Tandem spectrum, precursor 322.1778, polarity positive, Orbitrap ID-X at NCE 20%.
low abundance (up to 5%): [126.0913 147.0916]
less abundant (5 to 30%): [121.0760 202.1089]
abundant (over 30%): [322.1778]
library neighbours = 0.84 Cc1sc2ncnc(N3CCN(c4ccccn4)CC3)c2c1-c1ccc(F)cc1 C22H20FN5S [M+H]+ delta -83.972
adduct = [M+H]+
candidate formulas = C14H28NO5P (0.0 ppm), C15H28ClNO4 (-0.5 ppm), C17H19N7 (+1.0 ppm), C14H20FN7O (-2.5 ppm), C16H23F4NO (-3.3 ppm); 12 CHNOPSFCl formulas within 5 ppm
formula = C17H19N7
fragments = 202.1089 C10H12N5+; 121.0760 C7H9N2+
groups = pyridine, piperazine, pyrazole, pyrimidine
smiles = Cc1cnn(-c2cc(N3CCN(c4ccccn4)CC3)ncn2)c1
